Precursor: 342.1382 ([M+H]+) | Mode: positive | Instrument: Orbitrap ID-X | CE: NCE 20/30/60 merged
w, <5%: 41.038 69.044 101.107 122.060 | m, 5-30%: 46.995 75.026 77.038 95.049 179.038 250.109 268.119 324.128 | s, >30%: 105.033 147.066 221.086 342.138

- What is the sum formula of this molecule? C17H19N5OS
- Index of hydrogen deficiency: 11
- Enter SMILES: CC(C)Sc1ccc2nnc(CCNC(=O)c3ccccc3)n2n1
